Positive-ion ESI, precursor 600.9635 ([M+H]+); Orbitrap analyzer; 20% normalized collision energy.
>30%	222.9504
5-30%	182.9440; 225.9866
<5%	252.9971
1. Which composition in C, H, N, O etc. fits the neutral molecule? C25H19Br2ClN4O2
2. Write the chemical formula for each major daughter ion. 225.9866 C9H9BrNO+; 222.9504 C8H4BrN2O+; 182.9440 C7H4BrO+
3. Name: eIF4A3-IN-2
4. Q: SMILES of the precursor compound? O=C(c1cnn2cc(Br)ccc12)N1CCN(C(=O)c2ccc(Br)cc2)C(c2ccc(Cl)cc2)C1
